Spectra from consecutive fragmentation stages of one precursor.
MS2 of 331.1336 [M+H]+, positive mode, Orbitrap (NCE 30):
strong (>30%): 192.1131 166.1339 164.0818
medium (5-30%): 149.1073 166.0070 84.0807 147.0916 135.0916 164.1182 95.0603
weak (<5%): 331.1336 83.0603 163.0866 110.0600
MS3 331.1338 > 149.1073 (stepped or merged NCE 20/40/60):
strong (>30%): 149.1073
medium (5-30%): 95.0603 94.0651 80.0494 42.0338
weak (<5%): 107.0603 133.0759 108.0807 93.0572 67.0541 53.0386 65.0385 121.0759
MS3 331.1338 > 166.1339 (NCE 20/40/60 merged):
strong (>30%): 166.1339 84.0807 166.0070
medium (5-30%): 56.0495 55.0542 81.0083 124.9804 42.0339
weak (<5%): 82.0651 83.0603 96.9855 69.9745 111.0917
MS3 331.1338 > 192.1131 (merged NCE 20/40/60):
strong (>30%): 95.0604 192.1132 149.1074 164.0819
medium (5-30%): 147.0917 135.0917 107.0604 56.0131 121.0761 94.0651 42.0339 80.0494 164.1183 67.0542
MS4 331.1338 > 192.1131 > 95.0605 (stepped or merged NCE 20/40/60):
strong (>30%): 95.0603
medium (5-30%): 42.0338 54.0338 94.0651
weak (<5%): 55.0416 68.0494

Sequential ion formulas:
C15H19N6OS+ -(C6H6N4OS)-> C9H13N2+
C15H19N6OS+ -(C6H3N3OS)-> C9H16N3+
C15H19N6OS+ -(C5H5N3S)-> C10H14N3O+ -(C5H7NO)-> C5H7N2+
FORMULA	C15H18N6OS
SMILES	n1(C)cc(C2CCN(C(=O)Nc3snc(C)c3C#N)CC2)cn1
